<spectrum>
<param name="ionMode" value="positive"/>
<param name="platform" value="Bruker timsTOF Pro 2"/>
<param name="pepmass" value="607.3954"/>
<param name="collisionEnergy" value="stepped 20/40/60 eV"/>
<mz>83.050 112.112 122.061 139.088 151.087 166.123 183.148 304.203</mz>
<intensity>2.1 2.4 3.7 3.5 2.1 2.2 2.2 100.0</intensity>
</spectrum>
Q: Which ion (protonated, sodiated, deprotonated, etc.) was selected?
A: [2M+H]+
Q: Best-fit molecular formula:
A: C17H25N3O2
Q: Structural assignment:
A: Cc1c[nH]c(=O)c(CNC(=O)C2CNCC23CCCCC3)c1
